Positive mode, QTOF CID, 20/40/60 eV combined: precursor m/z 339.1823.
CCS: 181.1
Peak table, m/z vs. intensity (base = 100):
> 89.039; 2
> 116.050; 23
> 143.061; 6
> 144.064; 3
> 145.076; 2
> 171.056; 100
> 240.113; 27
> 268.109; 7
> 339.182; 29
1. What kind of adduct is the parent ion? [M+H]+
2. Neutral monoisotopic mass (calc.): 338.1743
3. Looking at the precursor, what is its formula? C19H23N4O2+
4. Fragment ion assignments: 268.109 C15H14N3O2+; 240.113 C14H14N3O+; 171.056 C10H7N2O+; 143.061 C9H7N2+
5. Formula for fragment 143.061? C9H7N2+
6. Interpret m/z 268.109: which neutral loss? C4H9N
7. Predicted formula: C19H22N4O2
8. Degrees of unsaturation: 11
9. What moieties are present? amide; benzene ring; pyrrolidine; imidazole
10. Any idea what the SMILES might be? C=CCN(C)C(=O)C1CCCN1C(=O)c1cncn1-c1ccccc1
11. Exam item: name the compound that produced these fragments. N-methyl-1-(1-phenyl-1H-imidazole-5-carbonyl)-N-(prop-2-en-1-yl)pyrrolidine-2-carboxamide
